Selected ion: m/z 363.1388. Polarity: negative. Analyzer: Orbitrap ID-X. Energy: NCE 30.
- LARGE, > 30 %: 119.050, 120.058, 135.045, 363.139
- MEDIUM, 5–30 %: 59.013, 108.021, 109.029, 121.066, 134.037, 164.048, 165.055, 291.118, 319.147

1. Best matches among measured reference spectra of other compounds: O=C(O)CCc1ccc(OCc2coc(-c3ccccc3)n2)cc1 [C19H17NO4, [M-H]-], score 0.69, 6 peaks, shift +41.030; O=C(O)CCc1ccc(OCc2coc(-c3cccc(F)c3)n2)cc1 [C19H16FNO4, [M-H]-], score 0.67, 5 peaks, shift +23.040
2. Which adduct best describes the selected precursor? [M-H]-
3. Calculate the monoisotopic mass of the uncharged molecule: 364.1475
4. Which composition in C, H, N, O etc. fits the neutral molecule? C23H21FO3
5. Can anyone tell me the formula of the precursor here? C23H20FO3-
6. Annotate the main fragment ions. 165.055 C9H9O3-; 164.048 C9H8O3-; 135.045 C8H7O2-; 121.066 C8H9O-; 120.058 C8H8O-; 119.050 C8H7O-; 59.013 C2H3O2-
7. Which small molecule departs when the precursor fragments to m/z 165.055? C14H11F
8. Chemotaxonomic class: Benzene and substituted derivatives / Biphenyls and derivatives
9. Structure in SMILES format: Cc1ccc(-c2ccc(F)cc2COc2ccc(CCC(=O)O)cc2)cc1
